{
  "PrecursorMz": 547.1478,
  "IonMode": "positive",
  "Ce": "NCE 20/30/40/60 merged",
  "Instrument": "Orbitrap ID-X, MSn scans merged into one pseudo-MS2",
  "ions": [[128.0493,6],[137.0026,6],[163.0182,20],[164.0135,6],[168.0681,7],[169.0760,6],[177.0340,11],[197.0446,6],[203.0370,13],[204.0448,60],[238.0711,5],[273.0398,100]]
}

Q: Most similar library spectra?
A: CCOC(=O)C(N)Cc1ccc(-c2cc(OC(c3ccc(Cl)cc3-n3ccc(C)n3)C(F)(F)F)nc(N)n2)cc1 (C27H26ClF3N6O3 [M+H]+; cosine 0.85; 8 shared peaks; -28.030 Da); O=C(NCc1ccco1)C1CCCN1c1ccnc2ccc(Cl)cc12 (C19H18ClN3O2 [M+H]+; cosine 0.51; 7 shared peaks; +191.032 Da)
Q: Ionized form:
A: [M+H]+
Q: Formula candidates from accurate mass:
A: C15H32ClFN4O12S (-0.9 ppm), C28H32ClO5PS (+1.6 ppm), C19H28FN8O4PS2 (+1.6 ppm), C25H22ClF3N6O3 (+2.1 ppm), C15H29ClF2N4O13 (+3.2 ppm); 337 CHNOPSFCl formulas within 5 ppm
Q: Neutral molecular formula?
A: C25H22ClF3N6O3
Q: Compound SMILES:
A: n1(-c2cc(Cl)ccc2C(Oc2cc(-c3ccc(CC(N)C(=O)O)cc3)nc(N)n2)C(F)(F)F)ccc(C)n1
Q: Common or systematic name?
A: Telotristat
